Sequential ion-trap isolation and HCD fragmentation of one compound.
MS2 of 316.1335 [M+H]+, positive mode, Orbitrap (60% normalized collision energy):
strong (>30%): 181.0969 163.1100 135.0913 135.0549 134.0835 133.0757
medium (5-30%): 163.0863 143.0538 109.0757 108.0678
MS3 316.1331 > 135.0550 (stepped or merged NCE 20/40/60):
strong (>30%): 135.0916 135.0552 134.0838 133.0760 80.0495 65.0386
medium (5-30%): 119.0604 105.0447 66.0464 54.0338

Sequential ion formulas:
C13H22N3O4S+ -(C6H15NO3S)-> C7H7N2O+
Give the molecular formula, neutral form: C13H21N3O4S. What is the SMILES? N1(S(=O)(=O)CCC)CCCC(c2nc(C(=O)O)c(C)[nH]2)C1.
